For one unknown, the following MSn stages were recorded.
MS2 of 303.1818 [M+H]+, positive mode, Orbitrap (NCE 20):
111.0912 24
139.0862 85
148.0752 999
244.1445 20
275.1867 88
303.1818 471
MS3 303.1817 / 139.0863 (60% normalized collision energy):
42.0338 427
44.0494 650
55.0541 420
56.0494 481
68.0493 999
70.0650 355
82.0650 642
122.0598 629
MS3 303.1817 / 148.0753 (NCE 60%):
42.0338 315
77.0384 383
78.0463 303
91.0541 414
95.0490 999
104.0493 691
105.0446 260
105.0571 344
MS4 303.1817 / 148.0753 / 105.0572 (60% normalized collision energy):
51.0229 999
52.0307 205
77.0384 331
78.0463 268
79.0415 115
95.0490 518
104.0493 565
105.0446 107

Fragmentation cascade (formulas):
C16H23N4O2+, minus C9H12N2O gives C7H11N2O+
C16H23N4O2+, minus C7H13N3O gives C9H10NO+, minus C2H3O gives C7H7N+
1. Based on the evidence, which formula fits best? C16H22N4O2
2. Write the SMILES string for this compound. CN(C)c1cccc(C(=O)N2CC(N3CCNC(=O)C3)C2)c1
